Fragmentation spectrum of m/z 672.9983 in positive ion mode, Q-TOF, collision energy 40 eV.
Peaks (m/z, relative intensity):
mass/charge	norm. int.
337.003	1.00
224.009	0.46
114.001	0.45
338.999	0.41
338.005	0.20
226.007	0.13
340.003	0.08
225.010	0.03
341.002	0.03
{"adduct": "[2M+H]+", "formula": "C12H8ClF3N2O2S", "precursor_ion": "C24H17Cl2F6N4O4S2+", "rdbe": "8", "name": "3-chloro-N-[(2-oxo-2,3-dihydro-1,3-thiazol-4-yl)methyl]-5-(trifluoromethyl)benzamide", "smiles": "O=C(NCc1csc(=O)[nH]1)c1cc(Cl)cc(C(F)(F)F)c1"}
